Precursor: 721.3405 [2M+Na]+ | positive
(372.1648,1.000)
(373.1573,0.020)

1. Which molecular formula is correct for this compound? C16H23N5O4
2. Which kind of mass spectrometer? Bruker timsTOF Pro 2
3. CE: 20 eV
4. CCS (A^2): 276.1
